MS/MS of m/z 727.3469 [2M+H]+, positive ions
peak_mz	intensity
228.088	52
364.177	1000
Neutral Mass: 363.1695
Formula: C20H21N5O2
Fragments: 364.177 C20H22N5O2+; 228.088 C11H10N5O+
Smiles: O=C(CC1CC2CCC1C2)Nc1ccc(-n2ncc3c(=O)[nH]cnc32)cc1
Name: 2-{bicyclo[2.2.1]heptan-2-yl}-N-(4-{4-oxo-1H,4H,5H-pyrazolo[3,4-d]pyrimidin-1-yl}phenyl)acetamide
Instrument: Bruker timsTOF Pro 2
Collision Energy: stepped 20/40/60 eV
Ccs: 276.9
